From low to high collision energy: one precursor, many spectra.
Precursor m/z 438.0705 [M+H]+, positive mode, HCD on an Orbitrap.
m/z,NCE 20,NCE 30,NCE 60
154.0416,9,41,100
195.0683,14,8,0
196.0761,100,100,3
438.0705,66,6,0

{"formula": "C19H20ClN3O3S2", "smiles": "CCc1cc(-c2csc(S(=O)(=O)N3CCN(c4ccc(Cl)cc4)CC3)c2)on1", "name": "1-(4-CHLOROPHENYL)-4-{[4-(3-ETHYL-1,2-OXAZOL-5-YL)THIOPHEN-2-YL]SULFONYL}PIPERAZINE"}
